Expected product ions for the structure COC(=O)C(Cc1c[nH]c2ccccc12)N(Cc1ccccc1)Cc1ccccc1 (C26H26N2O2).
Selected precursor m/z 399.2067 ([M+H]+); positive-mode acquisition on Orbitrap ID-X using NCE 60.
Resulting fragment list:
abundant (above 30% of base peak): 91.0539	160.0756 | less abundant (5-30%): 130.0650	170.0602 | low abundance (below 5%): 142.0649	143.0728	144.0806	145.0521	166.0778	181.1013	218.0969
